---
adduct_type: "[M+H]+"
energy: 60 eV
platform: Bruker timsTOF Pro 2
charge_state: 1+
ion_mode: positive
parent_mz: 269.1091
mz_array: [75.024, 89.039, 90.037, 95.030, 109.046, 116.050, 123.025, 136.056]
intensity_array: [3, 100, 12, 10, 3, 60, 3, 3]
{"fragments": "136.056 C8H7FN+; 123.025 C7H4FO+; 95.030 C6H4F+", "formula": "C16H13FN2O", "groups": "amide; nitrile; benzene ring; aryl fluoride", "smiles": "CN(Cc1cccc(C#N)c1)C(=O)c1ccccc1F"}
